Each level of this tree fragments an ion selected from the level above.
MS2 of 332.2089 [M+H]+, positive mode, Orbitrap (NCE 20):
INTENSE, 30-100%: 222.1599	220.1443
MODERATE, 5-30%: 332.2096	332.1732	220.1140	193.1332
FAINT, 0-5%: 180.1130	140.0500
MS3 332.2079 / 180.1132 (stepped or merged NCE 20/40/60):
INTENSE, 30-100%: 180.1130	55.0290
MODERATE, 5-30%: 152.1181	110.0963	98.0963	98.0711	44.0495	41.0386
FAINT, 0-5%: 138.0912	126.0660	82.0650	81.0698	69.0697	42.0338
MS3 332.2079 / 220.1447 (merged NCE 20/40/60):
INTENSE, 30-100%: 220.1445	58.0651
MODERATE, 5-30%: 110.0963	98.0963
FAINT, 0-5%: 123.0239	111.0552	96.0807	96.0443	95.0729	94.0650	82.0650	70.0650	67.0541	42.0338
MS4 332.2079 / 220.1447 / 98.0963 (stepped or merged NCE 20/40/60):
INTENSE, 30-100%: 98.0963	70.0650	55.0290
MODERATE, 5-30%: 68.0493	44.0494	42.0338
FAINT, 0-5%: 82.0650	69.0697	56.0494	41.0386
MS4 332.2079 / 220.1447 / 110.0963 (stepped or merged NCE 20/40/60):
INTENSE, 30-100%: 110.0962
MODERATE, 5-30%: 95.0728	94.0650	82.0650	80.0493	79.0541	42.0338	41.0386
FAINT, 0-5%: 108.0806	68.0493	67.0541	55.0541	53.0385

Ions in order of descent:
C17H26N5O2+, minus C8H12N2O gives C9H14N3O+
C17H26N5O2+, minus C5H8N2O gives C12H18N3O+, minus C6H6N2O gives C6H12N+
C17H26N5O2+, minus C5H8N2O gives C12H18N3O+, minus C5H6N2O gives C7H12N+
formula	C17H25N5O2
smiles	Cc1cnc(OCC2CCCN(Cc3nc(C(C)C)no3)C2)nc1
